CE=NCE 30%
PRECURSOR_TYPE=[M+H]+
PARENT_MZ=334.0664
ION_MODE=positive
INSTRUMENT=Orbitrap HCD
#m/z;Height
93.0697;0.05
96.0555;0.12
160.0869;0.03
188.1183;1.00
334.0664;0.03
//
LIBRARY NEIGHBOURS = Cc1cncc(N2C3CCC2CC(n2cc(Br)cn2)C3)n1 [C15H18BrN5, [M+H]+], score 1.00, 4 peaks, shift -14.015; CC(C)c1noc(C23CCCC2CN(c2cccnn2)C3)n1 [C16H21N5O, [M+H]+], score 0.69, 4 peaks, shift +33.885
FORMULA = C14H16BrN5
FRAGMENTS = 188.1183 C11H14N3+; 160.0869 C9H10N3+; 96.0555 C4H6N3+; 93.0697 C7H9+
SMILES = Brc1cnn(C2CC3CCC(C2)N3c2ncccn2)c1
